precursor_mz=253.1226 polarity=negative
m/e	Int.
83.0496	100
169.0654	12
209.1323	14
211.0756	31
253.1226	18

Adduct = [M-H]-
Neutral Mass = 254.1307
Candidate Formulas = C12H19ClN4 (+0.2 ppm), C7H16F2N6O2 (-1.6 ppm), C10H15FN6O (+2.9 ppm), C17H18O2 (-3.2 ppm), C10H23FN2S2 (+4.8 ppm); 9 CHNOPSFCl formulas within 5 ppm
Formula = C17H18O2
Fragments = 211.0756 C14H11O2-; 209.1323 C16H17-; 83.0496 C5H7O-
Np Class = Shikimates and Phenylpropanoids; Stilbenoids
Groups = phenol, benzene ring
Smiles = CC(C)c1c(O)cc(C=Cc2ccccc2)cc1O
Name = Benvitimod
Reported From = Photorhabdus luminescens
Instrument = Orbitrap ID-X
Collision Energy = 45% (normalized)
